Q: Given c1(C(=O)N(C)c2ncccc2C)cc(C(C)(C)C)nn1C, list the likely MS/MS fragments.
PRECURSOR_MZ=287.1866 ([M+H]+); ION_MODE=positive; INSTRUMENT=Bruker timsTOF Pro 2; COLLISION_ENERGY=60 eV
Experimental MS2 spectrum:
(65.0386 13)
(92.0499 100) C6H6N+
(109.0401 32) C5H5N2O+
(121.0764 32) C7H9N2+
(122.0837 15) C7H10N2+
(148.0876 24) C8H10N3+
(165.1024 16) C9H13N2O+
